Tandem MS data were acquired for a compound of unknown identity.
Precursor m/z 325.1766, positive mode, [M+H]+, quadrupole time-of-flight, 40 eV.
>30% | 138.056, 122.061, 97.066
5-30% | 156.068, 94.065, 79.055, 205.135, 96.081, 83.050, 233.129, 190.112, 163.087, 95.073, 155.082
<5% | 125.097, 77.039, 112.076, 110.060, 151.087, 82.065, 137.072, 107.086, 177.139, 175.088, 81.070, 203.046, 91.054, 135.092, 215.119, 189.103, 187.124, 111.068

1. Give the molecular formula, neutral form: C16H24N2O5
2. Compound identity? 3-ethoxy-2,2-dimethyl-1-[5-(propan-2-yl)-1,2-oxazole-3-amido]cyclobutane-1-carboxylic acid
3. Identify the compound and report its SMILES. CCOC1CC(NC(=O)c2cc(C(C)C)on2)(C(=O)O)C1(C)C
